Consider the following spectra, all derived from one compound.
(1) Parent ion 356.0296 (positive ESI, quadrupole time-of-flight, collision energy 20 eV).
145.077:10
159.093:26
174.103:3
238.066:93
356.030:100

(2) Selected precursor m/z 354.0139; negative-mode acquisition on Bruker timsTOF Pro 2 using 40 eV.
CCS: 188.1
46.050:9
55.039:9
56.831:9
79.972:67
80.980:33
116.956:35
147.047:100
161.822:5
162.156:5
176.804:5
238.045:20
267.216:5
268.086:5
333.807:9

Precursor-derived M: 355.0223 from 356.0296 as [M+H]+, 355.0212 from 354.0139 as [M-H]-.
formula: C14H14ClN3O2S2
fragments: from the [M-H]- precursor, 116.956 C4H2ClS-; 80.980 C4HS-; 79.972 C4S-
smiles: Cn1nc(CCNS(=O)(=O)c2ccc(Cl)s2)c2ccccc21
